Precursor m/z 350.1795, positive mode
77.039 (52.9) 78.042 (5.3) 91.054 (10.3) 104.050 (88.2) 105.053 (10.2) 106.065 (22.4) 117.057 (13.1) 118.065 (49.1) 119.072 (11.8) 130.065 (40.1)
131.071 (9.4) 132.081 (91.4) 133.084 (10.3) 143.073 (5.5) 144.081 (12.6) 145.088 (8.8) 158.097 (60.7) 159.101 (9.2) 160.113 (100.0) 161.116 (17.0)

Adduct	[M+H]+
Neutral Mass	349.1714
Formula	C17H21F2N5O
Fragments	160.113 C11H14N+; 158.097 C11H12N+; 132.081 C9H10N+; 130.065 C9H8N+; 118.065 C8H8N+; 106.065 C7H8N+; 104.050 C7H6N+; 77.039 C6H5+
Diagnostic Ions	77.039 = phenyl
Smiles	O=C(Nc1cnn(CC(F)F)c1)NC1CCCN(c2ccccc2)C1
Name	3-[1-(2,2-difluoroethyl)-1H-pyrazol-4-yl]-1-(1-phenylpiperidin-3-yl)urea
Instrument	Bruker timsTOF Pro 2
Collision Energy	60 eV
Ccs	183.0
